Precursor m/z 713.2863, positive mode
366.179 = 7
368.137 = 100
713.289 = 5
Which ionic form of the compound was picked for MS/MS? [2M+Na]+. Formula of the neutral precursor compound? C21H19N3O2. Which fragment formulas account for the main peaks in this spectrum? 368.137 C21H19N3NaO2+. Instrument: Bruker timsTOF Pro 2. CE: 20 eV. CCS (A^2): 266.5.
